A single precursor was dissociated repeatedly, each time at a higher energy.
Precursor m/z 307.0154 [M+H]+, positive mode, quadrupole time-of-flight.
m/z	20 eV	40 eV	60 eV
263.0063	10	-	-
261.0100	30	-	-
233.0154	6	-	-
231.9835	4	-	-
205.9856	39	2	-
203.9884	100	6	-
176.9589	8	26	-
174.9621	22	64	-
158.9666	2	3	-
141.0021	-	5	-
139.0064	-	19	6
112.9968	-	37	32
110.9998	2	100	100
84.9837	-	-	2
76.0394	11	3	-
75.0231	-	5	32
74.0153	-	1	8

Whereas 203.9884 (C7H7ClNO2S+) is the most intense fragment under gentle conditions, 110.9998 (C6H4Cl+) prevails under harsh ones.
Give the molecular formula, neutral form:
C10H11ClN2O5S
Connectivity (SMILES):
O=C(O)CNC(=O)CNS(=O)(=O)c1ccccc1Cl
What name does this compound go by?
2-[2-(2-chlorobenzenesulfonamido)acetamido]acetic acid
